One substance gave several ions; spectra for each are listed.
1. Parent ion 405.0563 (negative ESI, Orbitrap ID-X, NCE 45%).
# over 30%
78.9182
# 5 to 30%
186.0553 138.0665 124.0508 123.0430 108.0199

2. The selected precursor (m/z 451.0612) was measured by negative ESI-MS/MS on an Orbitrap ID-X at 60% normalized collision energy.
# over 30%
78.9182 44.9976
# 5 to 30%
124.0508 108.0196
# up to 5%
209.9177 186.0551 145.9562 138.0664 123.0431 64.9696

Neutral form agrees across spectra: 406.0636 from 405.0563 as [M-H]-; 406.0630 from 451.0612 as [M+HCOO]-.
FORMULA	C17H19BrN4O3
FRAGMENTS	from the [M+HCOO]- precursor, 138.0664 C6H8N3O-; 124.0508 C5H6N3O-; 123.0431 C5H5N3O-; 108.0196 C4H2N3O-; 78.9182 Br-
SMILES	COc1ccc(Br)c(C(=O)N2CCC(n3cc(NC(C)=O)cn3)C2)c1
NAME	N-{1-[1-(2-bromo-5-methoxybenzoyl)pyrrolidin-3-yl]-1H-pyrazol-4-yl}acetamide
